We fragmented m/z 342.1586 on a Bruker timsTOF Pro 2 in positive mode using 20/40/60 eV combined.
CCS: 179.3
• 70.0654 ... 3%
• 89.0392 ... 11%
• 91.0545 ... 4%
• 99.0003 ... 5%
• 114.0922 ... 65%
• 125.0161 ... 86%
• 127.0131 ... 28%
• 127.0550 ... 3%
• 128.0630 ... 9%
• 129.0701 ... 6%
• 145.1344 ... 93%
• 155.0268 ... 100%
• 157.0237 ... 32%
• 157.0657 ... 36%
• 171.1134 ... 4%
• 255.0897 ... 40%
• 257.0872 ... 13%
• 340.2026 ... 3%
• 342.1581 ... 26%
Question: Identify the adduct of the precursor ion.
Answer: [M+H]+
Question: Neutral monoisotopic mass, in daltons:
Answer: 341.1506
Question: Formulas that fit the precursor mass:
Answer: C12H25FN3O5P (-0.8 ppm), C16H24ClN3O3 (+2.1 ppm), C14H21ClFN7 (-5.2 ppm); 46 CHNOPSFCl formulas within 10 ppm
Question: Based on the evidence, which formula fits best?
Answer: C16H24ClN3O3
Question: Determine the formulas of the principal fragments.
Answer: 255.0897 C12H16ClN2O2+, 171.1134 C8H15N2O2+, 155.0268 C8H8ClO+, 145.1344 C7H17N2O+, 125.0161 C7H6Cl+, 114.0922 C6H12NO+, 99.0003 C5H4Cl+, 89.0392 C7H5+
Question: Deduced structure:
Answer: COc1cc(Cl)ccc1CNC(=O)N(C)CCN1CCOCC1
